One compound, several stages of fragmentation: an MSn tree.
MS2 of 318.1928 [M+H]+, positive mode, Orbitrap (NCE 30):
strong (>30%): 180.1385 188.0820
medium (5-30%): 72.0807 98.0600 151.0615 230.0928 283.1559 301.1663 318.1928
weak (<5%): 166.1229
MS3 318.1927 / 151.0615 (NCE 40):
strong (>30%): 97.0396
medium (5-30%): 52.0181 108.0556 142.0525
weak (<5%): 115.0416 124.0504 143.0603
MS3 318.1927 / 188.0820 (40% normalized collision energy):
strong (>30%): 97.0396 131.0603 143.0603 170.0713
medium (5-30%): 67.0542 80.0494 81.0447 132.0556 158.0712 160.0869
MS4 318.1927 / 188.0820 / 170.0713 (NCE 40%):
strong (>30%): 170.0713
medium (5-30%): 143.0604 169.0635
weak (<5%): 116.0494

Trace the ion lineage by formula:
C16H24N5O2+, minus C10H17NO gives C6H7N4O+
C16H24N5O2+, minus C6H14N2O gives C10H10N3O+, minus H2O gives C10H8N3+
FORMULA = C16H23N5O2
SMILES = C1CCN(C(=O)CC2CCN(c3nccnc3C(N)=O)CC2)C1
